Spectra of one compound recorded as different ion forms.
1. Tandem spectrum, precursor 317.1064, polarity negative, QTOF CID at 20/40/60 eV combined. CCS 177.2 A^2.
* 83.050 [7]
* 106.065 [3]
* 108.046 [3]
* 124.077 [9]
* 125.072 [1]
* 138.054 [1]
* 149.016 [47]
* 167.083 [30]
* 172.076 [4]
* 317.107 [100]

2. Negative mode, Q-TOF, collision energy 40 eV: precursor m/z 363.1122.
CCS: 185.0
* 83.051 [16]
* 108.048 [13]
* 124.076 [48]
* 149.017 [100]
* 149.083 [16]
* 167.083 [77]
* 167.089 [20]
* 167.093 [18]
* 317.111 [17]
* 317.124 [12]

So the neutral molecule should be 318.1137 from 317.1064 as [M-H]-, 318.1140 from 363.1122 as [M+HCOO]-.
- Chemical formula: C17H19ClN2O2
- Major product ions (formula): from the [M-H]- precursor, 172.076 C11H10NO-; 167.083 C8H11N2O2-; 149.016 C9H6Cl-; 124.077 C7H10NO-; 83.050 C5H7O-
- Exam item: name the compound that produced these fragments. N-(4-chloro-2,3-dihydro-1H-inden-1-yl)-3-(3,5-dimethyl-1,2-oxazol-4-yl)propanamide
- Structure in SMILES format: Cc1noc(C)c1CCC(=O)NC1CCc2c(Cl)cccc21
